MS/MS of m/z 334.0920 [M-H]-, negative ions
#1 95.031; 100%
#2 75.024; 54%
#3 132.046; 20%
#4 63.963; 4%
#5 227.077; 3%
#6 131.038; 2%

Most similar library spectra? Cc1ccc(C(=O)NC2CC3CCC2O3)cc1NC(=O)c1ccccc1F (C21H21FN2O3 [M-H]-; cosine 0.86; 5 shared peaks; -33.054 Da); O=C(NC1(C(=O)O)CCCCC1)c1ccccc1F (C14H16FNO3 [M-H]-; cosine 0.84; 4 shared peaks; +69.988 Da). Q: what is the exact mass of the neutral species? 335.0991. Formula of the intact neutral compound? C17H18FNO3S. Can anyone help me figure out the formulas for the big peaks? 132.046 C8H6NO-, 95.031 C6H4F-, 75.024 C6H3-. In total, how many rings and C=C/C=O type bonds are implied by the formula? 9. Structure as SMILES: CC(C)S(=O)(=O)Cc1cccc(NC(=O)c2cccc(F)c2)c1. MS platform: Bruker timsTOF Pro 2. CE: 60 eV. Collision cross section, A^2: 178.9.
